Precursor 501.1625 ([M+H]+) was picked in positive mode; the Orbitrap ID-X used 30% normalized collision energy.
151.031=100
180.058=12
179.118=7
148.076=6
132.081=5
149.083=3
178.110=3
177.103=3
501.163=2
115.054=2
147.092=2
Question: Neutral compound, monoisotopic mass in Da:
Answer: 500.1537
Question: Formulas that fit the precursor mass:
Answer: C14H32ClF2N6O5PS (+0.6 ppm), C19H32O13S (-2.3 ppm), C26H29ClN2O4S (+3.1 ppm); 225 CHNOPSFCl formulas within 5 ppm
Question: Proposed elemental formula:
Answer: C26H29ClN2O4S
Question: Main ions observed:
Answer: 180.058 C10H11ClN+, 179.118 C10H15N2O+, 151.031 C9H8Cl+, 148.076 C9H10NO+, 132.081 C9H10N+
Question: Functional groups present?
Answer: alcohol; methoxy; tertiary amine; aniline nitrogen; sulfonamide; benzene ring; aryl chloride
Question: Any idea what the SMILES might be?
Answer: COc1ccc(S(=O)(=O)N(CCO)c2ccccc2CN(C)CC=Cc2ccc(Cl)cc2)cc1
Question: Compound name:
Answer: kn-93
